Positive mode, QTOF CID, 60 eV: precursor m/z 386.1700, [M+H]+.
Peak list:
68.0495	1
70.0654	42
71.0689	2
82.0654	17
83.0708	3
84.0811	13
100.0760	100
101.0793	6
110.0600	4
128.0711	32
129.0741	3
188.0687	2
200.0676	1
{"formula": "C18H22F3N3O3", "name": "(2R)-1-(2-oxo-2-{4-[3-(trifluoromethyl)phenyl]piperazin-1-yl}ethyl)pyrrolidine-2-carboxylic acid", "smiles": "O=C(O)C1CCCN1CC(=O)N1CCN(c2cccc(C(F)(F)F)c2)CC1"}
